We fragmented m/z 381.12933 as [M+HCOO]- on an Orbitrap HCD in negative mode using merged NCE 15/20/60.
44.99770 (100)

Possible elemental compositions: C15H15F3N6 (+0.3 ppm), C12H17ClN10 (-4.4 ppm), C20H20N2OS (+4.4 ppm); 32 CHNOPSFCl formulas within 5 ppm. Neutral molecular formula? C15H15F3N6. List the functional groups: aniline nitrogen; benzene ring; pyrazole; trifluoromethyl. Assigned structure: CNc1cccc(-c2cn(Cc3cc(C(F)(F)F)nn3C)nn2)c1.
